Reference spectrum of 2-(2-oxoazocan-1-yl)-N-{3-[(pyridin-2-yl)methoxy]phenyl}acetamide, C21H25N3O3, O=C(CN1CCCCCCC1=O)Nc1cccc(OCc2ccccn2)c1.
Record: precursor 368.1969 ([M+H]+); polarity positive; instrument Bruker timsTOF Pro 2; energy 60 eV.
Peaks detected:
* 140.108 -> 44 = C8H14NO+;
* 112.112 -> 100 = C7H14N+;
* 99.081 -> 4 = C6H11O+;
* 96.081 -> 27 = C6H10N+;
* 95.086 -> 6 = C7H11+;
* 93.057 -> 4 = C6H7N+;
* 92.049 -> 2 = C6H6N+;
* 84.081 -> 6 = C5H10N+;
* 83.086 -> 8 = C6H11+;
* 81.070 -> 9 = C6H9+;
* 79.054 -> 3 = C6H7+;
* 70.065 -> 6 = C4H8N+
CCS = 187.4
